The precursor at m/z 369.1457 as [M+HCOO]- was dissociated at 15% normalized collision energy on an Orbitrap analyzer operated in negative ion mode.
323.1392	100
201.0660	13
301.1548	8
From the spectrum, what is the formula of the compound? C19H20N2O3
Main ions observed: 323.1392 C19H19N2O3-, 201.0660 C11H9N2O2-
Proposed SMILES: COc1ccc(CC(C)(O)CNC(=O)c2cccc(C#N)c2)cc1
